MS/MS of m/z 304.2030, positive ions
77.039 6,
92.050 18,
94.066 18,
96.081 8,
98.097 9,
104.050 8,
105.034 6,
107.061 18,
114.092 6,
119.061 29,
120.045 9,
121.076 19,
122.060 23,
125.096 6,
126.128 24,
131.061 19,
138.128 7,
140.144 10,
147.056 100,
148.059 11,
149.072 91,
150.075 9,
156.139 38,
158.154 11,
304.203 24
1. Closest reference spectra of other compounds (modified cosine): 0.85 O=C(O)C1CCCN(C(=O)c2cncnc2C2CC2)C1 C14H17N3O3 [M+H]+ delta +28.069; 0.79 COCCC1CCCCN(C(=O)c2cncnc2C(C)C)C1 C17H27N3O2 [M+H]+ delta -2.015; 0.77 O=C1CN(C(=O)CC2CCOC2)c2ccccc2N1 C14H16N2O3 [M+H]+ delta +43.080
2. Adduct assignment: [M+H]+
3. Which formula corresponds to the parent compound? C17H25N3O2
4. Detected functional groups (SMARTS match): amide; alcohol; piperidine; pyrimidine
5. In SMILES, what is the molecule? CC(C)C1(CO)CCCN(C(=O)c2cncnc2C2CC2)C1
6. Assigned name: [1-(4-cyclopropylpyrimidine-5-carbonyl)-3-(propan-2-yl)piperidin-3-yl]methanol
7. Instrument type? Bruker timsTOF Pro 2
8. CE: 40 eV
9. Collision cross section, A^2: 174.0
